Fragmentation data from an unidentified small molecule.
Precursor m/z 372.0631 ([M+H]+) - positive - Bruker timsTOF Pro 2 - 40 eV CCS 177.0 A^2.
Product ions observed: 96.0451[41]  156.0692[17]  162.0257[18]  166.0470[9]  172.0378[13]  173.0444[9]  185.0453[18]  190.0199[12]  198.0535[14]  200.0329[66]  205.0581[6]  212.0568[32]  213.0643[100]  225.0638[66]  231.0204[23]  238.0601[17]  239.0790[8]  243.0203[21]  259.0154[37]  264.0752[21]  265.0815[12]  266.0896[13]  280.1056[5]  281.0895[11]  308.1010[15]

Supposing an [M+H]+ ion, M works out to 372.0631 - 1.0073 = 371.0558 Da.
10 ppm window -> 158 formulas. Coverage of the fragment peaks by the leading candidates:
C10H10FN9O4S -0.6 ppm, 100%
C15H12F3N3O3S +1.8 ppm, 100%
C13H9N9O3S +2.5 ppm, 100%
Although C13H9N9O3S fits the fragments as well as C15H12F3N3O3S does, the formula is C15H12F3N3O3S (+1.8 ppm, RDBE 10).
Fragment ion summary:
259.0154 C10H6F3N2OS+, loss of C5H7NO2
213.0643 C10H8F3N2+, loss of C5H5NO3S
Answer: C15H12F3N3O3S, C(F)(F)(F)c1ccc(-n2ccnc2S(=O)(=O)Cc2cc(C)on2)cc1
